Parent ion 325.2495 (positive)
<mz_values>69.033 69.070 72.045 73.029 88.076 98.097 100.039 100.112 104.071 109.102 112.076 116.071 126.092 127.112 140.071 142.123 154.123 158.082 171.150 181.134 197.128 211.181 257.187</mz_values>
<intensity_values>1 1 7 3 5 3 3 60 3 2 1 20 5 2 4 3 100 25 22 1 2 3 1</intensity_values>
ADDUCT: [M+H]+
CANDIDATE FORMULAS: C18H32N2O3 (+2.9 ppm), C11H29FN8O2 (+7.6 ppm), C18H35ClF2 (+8.3 ppm); 12 CHNOPSFCl formulas within 10 ppm
FORMULA: C18H32N2O3
FRAGMENTS: 171.150 C9H19N2O+, 158.082 C7H12NO3+, 154.123 C9H16NO+, 126.092 C7H12NO+, 116.071 C5H10NO2+, 100.112 C6H14N+, 88.076 C4H10NO+, 72.045 C3H6NO+
SMILES: CCC(OC1CCCC1)C(=O)NCCC(=O)N1CCCCCC1
NAME: N-[3-(azepan-1-yl)-3-oxopropyl]-2-(cyclopentyloxy)butanamide
INSTRUMENT: Bruker timsTOF Pro 2
COLLISION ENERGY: 40 eV
CCS: 186.5
